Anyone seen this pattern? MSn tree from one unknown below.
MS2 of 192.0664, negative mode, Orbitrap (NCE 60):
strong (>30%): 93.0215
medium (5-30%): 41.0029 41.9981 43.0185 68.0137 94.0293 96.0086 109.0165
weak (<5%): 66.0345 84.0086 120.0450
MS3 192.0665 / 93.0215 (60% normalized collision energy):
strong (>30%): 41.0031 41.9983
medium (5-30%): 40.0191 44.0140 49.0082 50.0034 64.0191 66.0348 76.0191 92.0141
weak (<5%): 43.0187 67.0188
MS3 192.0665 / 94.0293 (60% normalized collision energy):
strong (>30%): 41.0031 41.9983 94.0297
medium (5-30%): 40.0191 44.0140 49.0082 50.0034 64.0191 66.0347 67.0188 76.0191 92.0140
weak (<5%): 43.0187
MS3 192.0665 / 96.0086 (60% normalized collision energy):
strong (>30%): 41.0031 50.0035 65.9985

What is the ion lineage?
C10H10NO3-, minus C5H7O2 gives C5H3NO-
C10H10NO3-, minus C5H6O2 gives C5H4NO-
Question: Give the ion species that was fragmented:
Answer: [M-H]-
Question: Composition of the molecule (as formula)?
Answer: C10H11NO3
Question: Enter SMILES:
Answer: C(=O)(O)c1ccnc(OC2CCC2)c1
